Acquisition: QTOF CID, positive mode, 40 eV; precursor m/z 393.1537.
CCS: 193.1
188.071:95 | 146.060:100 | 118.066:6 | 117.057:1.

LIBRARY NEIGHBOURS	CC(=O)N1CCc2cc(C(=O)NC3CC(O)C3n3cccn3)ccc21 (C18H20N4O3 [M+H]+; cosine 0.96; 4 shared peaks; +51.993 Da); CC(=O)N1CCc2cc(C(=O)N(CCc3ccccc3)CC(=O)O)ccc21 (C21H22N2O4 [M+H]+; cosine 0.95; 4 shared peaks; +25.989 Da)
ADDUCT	[M+H]+
FORMULA	C19H19F3N4O2
PRECURSOR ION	C19H20F3N4O2+
FRAGMENTS	188.071 C11H10NO2+, 146.060 C9H8NO+, 118.066 C8H8N+
GROUPS	amide; benzene ring; pyrazole; trifluoromethyl
SMILES	CC(=O)N1CCc2cc(C(=O)N3CCC(C(F)(F)F)n4nc(C)cc43)ccc21
